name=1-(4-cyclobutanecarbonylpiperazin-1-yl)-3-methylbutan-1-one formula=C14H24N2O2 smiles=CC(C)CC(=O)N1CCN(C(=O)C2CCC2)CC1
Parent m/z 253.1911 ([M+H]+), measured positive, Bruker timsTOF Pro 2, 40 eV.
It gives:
169.135/43;154.125/42;98.062/74;87.093/999;85.067/61;83.051/62
Ion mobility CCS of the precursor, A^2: 165.5
